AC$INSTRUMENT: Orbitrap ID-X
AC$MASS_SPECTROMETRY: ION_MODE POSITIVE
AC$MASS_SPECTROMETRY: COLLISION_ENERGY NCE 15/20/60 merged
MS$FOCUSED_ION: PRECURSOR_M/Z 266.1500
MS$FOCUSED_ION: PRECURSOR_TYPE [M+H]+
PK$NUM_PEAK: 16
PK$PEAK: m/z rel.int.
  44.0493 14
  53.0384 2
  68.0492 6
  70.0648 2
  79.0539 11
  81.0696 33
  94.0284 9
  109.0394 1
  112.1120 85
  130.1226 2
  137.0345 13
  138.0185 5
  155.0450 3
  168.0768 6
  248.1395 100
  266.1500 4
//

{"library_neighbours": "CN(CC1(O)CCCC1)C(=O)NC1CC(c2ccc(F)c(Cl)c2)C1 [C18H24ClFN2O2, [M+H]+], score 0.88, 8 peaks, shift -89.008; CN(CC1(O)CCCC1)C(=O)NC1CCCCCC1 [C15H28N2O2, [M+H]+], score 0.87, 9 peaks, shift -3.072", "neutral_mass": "265.1426", "formula": "C13H19N3O3", "precursor_ion": "C13H20N3O3+", "neutral_losses": "H2O (water) to 248.1395", "smiles": "CN(CC1(O)CCCC1)C(=O)c1cc(C(N)=O)c[nH]1"}
